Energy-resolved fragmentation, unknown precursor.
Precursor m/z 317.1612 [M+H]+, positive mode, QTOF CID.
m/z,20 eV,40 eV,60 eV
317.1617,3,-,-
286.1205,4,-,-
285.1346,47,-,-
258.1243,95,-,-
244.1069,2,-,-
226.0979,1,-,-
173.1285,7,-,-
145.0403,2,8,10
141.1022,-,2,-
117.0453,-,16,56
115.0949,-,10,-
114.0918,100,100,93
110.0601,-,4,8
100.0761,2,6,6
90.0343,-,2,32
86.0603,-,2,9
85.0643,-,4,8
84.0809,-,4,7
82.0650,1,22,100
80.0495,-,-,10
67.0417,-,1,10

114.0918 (C6H12NO+) dominates at low energy and 82.0650 (C5H8N+) at high energy.
Q: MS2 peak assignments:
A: 285.1346 C15H17N4O2+; 258.1243 C14H16N3O2+; 145.0403 C8H5N2O+; 117.0453 C7H5N2+; 114.0918 C6H12NO+; 90.0343 C6H4N+; 82.0650 C5H8N+; 80.0495 C5H6N+
Q: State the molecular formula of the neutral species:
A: C16H20N4O3
Q: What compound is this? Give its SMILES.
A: CNC(=O)C1(COC)CCCN1C(=O)Cc1ccc(C#N)nc1
